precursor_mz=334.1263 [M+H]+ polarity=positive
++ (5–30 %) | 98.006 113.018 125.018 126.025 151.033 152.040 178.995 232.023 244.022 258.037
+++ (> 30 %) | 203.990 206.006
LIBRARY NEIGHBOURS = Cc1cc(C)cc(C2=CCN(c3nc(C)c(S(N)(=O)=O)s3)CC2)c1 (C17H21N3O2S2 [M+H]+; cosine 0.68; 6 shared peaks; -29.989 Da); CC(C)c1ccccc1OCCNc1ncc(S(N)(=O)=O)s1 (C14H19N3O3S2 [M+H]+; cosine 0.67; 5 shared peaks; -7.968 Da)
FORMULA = C13H23N3O3S2
PRECURSOR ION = C13H24N3O3S2+
FRAGMENTS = 258.037 C9H12N3O2S2+; 244.022 C8H10N3O2S2+; 232.023 C7H10N3O2S2+; 152.040 C7H8N2S+; 126.025 C5H6N2S+; 125.018 C5H5N2S+; 113.018 C4H5N2S+; 98.006 C4H4NS+
GROUPS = alcohol; sulfonamide; piperidine; thiazole
SMILES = Cc1nc(N2CCC(C(C)(C)C)C(O)C2)sc1S(N)(=O)=O
INSTRUMENT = Bruker timsTOF Pro 2
COLLISION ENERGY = 60 eV
CCS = 178.6
